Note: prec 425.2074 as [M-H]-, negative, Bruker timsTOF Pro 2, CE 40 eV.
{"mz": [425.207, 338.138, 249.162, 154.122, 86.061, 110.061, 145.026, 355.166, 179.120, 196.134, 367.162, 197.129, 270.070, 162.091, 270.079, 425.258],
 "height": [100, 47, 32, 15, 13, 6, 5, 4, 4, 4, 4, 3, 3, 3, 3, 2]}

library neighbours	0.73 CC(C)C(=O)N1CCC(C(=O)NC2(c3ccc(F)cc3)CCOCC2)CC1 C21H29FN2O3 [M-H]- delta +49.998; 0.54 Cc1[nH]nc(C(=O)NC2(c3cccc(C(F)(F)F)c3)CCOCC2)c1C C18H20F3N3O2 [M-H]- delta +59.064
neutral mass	426.2130
candidate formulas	C22H29F3N2O3 (+3.9 ppm), C17H28ClFN10 (-5.7 ppm), C19H36ClFN2O3S (+6.5 ppm), C15H26F4N8O2 (+7.5 ppm), C20H28F6N2O (+9.6 ppm); 109 CHNOPSFCl formulas within 10 ppm
formula	C22H29F3N2O3
fragments	338.138 C18H19F3NO2-, 154.122 C9H16NO-, 86.061 C4H8NO-
smiles	CC(C)C(=O)N1CCC(C(=O)NC2(c3cccc(C(F)(F)F)c3)CCOCC2)CC1
